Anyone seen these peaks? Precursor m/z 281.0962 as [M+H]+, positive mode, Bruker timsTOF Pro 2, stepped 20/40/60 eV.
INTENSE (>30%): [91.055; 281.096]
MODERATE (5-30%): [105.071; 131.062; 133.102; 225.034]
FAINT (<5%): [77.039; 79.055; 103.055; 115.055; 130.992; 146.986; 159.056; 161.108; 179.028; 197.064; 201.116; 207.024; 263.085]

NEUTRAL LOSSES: C4H8 (butene) to 225.034
FORMULA: C13H16N2O3S
SMILES: CC(C)(C)c1ccccc1S(=O)(=O)Nc1ccon1
